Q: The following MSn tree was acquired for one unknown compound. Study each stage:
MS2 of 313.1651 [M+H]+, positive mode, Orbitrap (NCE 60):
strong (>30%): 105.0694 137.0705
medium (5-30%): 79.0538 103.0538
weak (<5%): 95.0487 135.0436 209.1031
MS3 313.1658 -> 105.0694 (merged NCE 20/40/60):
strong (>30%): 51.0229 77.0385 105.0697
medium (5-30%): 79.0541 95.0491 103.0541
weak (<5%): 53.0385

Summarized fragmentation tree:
C17H21N4O2+ -(C9H12N4O2)-> C8H9+
- What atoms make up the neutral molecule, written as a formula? C17H20N4O2
- In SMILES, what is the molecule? CC(NC(=O)c1cc(N2CCOCC2)ncn1)c1ccccc1
